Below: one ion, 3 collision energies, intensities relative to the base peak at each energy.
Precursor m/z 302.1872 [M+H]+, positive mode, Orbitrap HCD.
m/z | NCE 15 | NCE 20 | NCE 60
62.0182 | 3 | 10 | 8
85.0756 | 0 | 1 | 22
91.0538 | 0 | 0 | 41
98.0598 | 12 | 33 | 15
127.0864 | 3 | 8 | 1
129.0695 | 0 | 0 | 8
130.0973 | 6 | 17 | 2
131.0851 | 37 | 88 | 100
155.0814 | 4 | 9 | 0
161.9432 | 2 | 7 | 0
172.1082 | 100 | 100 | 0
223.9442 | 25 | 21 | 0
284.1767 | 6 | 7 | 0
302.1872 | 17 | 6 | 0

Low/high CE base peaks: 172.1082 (C7H14N3O2+) / 131.0851 (C10H11+).
Elemental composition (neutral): C17H23N3O2. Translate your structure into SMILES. N(C(=O)CN1CCNC(=O)CC1)C1CCCc2ccccc21.
